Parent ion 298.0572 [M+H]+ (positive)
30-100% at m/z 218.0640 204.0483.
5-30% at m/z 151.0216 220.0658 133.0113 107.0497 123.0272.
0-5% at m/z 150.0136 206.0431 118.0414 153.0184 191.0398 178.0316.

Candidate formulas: C11H9F2N5OS (+1.1 ppm), C13H15NO3S2 (+2.0 ppm), C9H14F2N3O2PS (-4.4 ppm), C13H10ClF2N3O (+6.3 ppm), C8H15F4NO2S2 (+6.4 ppm); 46 CHNOPSFCl formulas within 10 ppm. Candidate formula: C13H15NO3S2. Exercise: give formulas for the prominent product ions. 218.0640 C12H12NOS+; 204.0483 C11H10NOS+. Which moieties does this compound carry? sulfone, phenol, benzene ring, thiazole. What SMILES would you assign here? CC(C)(c1nc(-c2ccc(O)cc2)cs1)S(C)(=O)=O. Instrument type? Bruker timsTOF Pro 2. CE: 40 eV. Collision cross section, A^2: 164.8.
